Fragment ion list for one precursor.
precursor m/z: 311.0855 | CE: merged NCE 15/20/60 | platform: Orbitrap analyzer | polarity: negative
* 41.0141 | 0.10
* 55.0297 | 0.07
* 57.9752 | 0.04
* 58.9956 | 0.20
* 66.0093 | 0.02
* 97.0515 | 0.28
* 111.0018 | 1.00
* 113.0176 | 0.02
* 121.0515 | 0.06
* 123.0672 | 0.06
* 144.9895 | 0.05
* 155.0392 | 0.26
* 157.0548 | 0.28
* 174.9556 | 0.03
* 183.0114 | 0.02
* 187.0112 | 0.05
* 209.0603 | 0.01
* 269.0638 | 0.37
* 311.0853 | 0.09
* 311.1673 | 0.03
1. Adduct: [M-H]-
2. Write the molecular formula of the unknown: C10H16N8S2
3. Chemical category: Thiazoles
4. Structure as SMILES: CN=C(NC#N)NCCSCc1csc(N=C(N)N)n1
5. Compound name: Tiotidine
